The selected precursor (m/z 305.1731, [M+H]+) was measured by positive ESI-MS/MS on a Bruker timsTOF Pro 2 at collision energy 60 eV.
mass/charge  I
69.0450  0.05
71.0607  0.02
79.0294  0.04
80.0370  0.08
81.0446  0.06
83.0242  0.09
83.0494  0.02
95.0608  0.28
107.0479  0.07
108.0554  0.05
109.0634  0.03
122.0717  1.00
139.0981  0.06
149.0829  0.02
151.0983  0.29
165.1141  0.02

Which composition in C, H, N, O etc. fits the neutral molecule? C14H20N6O2. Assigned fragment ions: 151.0983 C7H11N4+, 122.0717 C6H8N3+, 95.0608 C5H7N2+, 83.0242 C3H3N2O+, 80.0370 C4H4N2+. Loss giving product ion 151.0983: C7H10N2O2. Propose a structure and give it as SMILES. Cc1noc(C2OCCC2CNc2ccnc(N(C)C)n2)n1.
